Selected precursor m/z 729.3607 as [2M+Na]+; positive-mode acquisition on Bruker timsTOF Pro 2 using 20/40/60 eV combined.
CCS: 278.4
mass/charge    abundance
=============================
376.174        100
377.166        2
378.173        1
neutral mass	353.1852
formula	C19H23N5O2
fragments	376.174 C19H23N5NaO2+
